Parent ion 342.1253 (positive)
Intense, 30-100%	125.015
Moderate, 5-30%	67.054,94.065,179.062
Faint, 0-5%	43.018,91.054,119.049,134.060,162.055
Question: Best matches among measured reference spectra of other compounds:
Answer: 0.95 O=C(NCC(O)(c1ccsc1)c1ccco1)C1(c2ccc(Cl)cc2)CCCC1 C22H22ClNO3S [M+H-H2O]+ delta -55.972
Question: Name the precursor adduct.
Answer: [M+H]+
Question: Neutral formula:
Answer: C20H20ClNO2
Question: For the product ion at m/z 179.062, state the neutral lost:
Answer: C9H9NO2
Question: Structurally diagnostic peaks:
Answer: 125.015 = chlorobenzyl
Question: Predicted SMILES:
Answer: CC(=O)c1cccc(NC(=O)C2(c3ccc(Cl)cc3)CCCC2)c1
Question: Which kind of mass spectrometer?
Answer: Orbitrap ID-X
Question: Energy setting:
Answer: NCE 60%
